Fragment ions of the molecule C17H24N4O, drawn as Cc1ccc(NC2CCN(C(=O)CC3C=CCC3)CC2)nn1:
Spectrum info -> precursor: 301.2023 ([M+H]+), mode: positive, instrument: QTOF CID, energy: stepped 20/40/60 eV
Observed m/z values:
peak_list:
  67.054: 10  # C5H7+
  82.065: 4  # C5H8N+
  84.080: 24  # C5H10N+
  110.071: 35  # C5H8N3+
  122.071: 3  # C6H8N3+
  176.119: 7  # C10H14N3+
  193.145: 27  # C10H17N4+
  301.203: 100  # C17H25N4O+
Ion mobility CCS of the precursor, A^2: 173.7
